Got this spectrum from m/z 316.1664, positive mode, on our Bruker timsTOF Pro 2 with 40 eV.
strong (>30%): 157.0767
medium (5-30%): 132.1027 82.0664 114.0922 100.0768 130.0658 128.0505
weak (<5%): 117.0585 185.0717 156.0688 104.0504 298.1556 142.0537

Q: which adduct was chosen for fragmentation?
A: [M+H]+
Q: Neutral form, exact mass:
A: 315.1583
Q: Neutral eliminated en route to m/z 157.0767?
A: C7H13NO3
Q: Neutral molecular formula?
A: C17H21N3O3
Q: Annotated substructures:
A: amide, alcohol, methoxy, benzene ring, pyrrolidine, pyrazole
Q: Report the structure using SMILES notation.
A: C1(CO)CC(OC)CN1C(=O)Cc1cnn(-c2ccccc2)c1
